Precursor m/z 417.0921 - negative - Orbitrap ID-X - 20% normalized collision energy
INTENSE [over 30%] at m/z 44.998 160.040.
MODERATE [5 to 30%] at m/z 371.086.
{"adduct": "[M+HCOO]-", "formula": "C19H17FN2O3S", "neutral_losses": "CH2O2 (formic acid from the adduct) to 371.086", "smiles": "COc1cccc(CNC(=O)CSc2ncc(-c3ccc(F)cc3)o2)c1"}
